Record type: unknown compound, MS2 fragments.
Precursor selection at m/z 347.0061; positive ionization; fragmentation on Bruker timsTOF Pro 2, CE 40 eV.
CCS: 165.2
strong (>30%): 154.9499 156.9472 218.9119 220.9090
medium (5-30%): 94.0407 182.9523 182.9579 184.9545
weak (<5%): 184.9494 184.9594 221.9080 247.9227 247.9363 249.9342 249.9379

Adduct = [M+H]+
Formula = C12H15BrN2O3S
Smiles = O=S(=O)(NCCC(=O)NC1CC1)c1ccccc1Br
